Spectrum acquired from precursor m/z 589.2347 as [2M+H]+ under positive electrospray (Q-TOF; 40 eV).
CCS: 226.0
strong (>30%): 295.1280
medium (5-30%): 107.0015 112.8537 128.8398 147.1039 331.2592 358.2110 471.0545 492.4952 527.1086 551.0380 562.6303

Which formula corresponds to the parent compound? C13H18N4O2S. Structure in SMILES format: c1(N(C)C)noc(Cn2c3c(sc2=O)CC(C)CC3)n1.
